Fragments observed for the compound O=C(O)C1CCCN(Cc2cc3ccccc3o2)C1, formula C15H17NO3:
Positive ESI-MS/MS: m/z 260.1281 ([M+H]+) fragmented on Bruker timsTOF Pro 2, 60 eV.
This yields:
ms2 <- data.frame(moz = c(77.0393, 102.0469, 103.0547, 105.0341, 131.0495),
  y = c(73, 7, 35, 8, 100))
Collision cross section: 162.2
